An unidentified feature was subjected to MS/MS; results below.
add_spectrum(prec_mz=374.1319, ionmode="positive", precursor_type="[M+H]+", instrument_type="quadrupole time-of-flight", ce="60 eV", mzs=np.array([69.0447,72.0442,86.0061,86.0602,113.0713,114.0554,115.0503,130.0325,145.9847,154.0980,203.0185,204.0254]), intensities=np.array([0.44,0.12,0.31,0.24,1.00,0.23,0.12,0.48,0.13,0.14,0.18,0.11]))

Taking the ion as [M+H]+, the neutral mass is 374.1319 - 1.0073 = 373.1246 Da.
Taking C14H23N5O3S2 from the 103 candidates at 10 ppm (+1.1 ppm error, RDBE 6).
Fragment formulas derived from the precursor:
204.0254 C6H10N3OS2+, loss of C8H14N2O2
145.9847 C3H4N3S2+, loss of C11H20N2O3
115.0503 C4H7N2O2+, loss of C10H17N3OS2
114.0554 C5H8NO2+, loss of C9H16N4OS2
113.0713 C5H9N2O+, loss of C9H15N3O2S2
86.0602 C4H8NO+, loss of C10H16N4O2S2
86.0061 C3H4NS+, loss of C11H20N4O3S
72.0442 C3H6NO+, loss of C11H18N4O2S2
69.0447 C3H5N2+, loss of C11H19N3O3S2
Bond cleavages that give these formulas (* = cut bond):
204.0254 *Sc1nnc(N2CCOCC2)s1
115.0503 *NC(=O)NC(=O)C(*)C
113.0713 *NC(=O)NC(C)(C)C
86.0602 *N1CCOCC1
All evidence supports C14H23N5O3S2 with the connectivity CC(Sc1nnc(N2CCOCC2)s1)C(=O)NC(=O)NC(C)(C)C.
